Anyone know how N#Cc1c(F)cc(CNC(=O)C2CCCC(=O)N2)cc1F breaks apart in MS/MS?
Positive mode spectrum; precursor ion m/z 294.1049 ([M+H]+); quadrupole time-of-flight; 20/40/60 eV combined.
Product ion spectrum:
294.105	405	C14H14F2N3O2+
267.077	74
185.071	40	C11H9N2O+
152.031	57	C8H4F2N+
129.057	27
98.060	999	C5H8NO+
70.065	81	C4H8N+
Collision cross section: 178.0
